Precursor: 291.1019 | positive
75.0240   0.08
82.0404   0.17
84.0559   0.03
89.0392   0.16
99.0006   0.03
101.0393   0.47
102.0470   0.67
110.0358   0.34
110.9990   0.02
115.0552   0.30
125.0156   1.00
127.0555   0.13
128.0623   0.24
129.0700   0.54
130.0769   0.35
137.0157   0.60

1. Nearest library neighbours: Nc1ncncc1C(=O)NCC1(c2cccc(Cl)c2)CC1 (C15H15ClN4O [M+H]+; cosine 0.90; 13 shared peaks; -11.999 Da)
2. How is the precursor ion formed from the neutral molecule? [M+H]+
3. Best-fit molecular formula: C14H15ClN4O
4. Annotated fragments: 137.0157 C8H6Cl+; 130.0769 C10H10+; 129.0700 C10H9+; 128.0623 C10H8+; 125.0156 C7H6Cl+; 115.0552 C9H7+; 102.0470 C8H6+; 101.0393 C8H5+
5. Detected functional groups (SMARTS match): urea; benzene ring; pyrazole; aryl chloride
6. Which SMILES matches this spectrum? O=C(Nc1cn[nH]c1)NC1(c2ccc(Cl)cc2)CCC1
7. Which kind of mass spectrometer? Bruker timsTOF Pro 2
8. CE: 60 eV
